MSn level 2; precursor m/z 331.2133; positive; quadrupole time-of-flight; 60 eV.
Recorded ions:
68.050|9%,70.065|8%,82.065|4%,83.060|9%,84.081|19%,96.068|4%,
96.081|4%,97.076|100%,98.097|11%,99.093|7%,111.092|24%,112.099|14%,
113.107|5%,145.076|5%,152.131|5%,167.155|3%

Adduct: [M+H]+
Formula: C18H26N4O2
Groups: amide; alcohol; tertiary amine; nitrile; benzene ring; piperazine
Smiles: CC(C(=O)Nc1ccccc1C#N)N1CCN(CC(C)(C)O)CC1
